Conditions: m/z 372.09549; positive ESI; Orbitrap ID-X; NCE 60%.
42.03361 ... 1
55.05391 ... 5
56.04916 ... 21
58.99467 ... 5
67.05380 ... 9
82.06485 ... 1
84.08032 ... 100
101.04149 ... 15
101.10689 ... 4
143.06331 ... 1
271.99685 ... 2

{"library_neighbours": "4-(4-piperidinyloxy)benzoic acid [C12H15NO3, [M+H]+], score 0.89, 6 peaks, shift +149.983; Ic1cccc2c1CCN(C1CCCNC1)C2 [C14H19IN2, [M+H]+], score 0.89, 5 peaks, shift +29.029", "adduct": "[M+H]+", "formula": "C14H15F6N3S", "fragments": "84.08032 C5H10N+, 67.05380 C5H7+, 58.99467 C2H3S+, 56.04916 C3H6N+, 55.05391 C4H7+", "smiles": "FC(F)(F)c1cc(NC(=S)NCC2CCCN2)cc(C(F)(F)F)c1"}
